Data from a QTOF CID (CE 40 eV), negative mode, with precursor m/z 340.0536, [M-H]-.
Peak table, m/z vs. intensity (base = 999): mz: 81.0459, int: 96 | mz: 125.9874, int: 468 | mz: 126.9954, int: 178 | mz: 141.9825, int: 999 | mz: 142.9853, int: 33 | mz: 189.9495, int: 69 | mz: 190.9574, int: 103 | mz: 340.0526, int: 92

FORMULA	C14H16ClN3O3S
FRAGMENTS	190.9574 C6H4ClO3S-; 126.9954 C6H4ClO-; 81.0459 C4H5N2-
GROUPS	phenol, sulfonamide, benzene ring, pyrrolidine, pyrazole, aryl chloride
SMILES	c1c(C)cnn1C1CCN(S(=O)(=O)c2cccc(Cl)c2O)C1
